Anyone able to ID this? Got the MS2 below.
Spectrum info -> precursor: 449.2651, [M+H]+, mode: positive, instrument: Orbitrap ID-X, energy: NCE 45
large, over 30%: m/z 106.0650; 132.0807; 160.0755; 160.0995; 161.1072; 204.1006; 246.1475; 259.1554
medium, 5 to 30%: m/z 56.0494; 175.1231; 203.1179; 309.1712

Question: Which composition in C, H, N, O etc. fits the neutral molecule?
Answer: C25H32N6O2
Question: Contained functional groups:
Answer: amide, aniline nitrogen, benzene ring, piperazine, pyrazole, pyrimidine
Question: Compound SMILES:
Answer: c1(C)cc(C)nc(-n2nc(C(C)(C)C)cc2OCC(=O)N2CCN(c3ccccc3)CC2)n1
